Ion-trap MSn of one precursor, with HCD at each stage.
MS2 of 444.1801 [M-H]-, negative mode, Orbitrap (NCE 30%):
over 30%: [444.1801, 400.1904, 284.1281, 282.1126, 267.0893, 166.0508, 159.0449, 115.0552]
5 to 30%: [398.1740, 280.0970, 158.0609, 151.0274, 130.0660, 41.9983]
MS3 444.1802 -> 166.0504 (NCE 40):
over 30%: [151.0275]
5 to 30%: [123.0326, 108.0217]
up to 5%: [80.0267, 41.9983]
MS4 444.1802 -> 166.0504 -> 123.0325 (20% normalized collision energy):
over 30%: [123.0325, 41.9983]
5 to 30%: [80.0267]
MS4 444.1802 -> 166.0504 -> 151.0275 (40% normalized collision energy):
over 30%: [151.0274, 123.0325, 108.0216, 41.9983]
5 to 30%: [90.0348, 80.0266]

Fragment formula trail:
C27H26NO5- -(C19H18O2)-> C8H8NO3- -(C2H3O)-> C6H5NO2-
C27H26NO5- -(C19H18O2)-> C8H8NO3- -(CH3)-> C7H5NO3-
Formula	C27H27NO5
Smiles	COc1ccc(C(=O)NC2(C(=O)O)Cc3ccccc3C2)cc1OCCc1cccc(C)c1
